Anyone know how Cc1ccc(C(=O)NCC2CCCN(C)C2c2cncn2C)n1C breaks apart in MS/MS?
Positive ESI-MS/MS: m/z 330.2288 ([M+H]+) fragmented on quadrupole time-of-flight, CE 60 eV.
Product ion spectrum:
110.097	100 [C7H12N+]
122.061	60 [C7H8NO+]
94.066	20 [C6H8N+]
95.061	11 [C5H7N2+]
83.062	10 [C4H7N2+]
95.074	9 [C6H9N+]
135.093	7 [C8H11N2+]
121.077	7 [C7H9N2+]
149.108	7 [C9H13N2+]
108.082	5 [C7H10N+]
109.078	5 [C6H9N2+]
77.040	3 [C6H5+]
93.058	3 [C6H7N+]
107.062	3 [C6H7N2+]
133.076	3 [C8H9N2+]
80.051	2 [C5H6N+]
82.066	2 [C5H8N+]
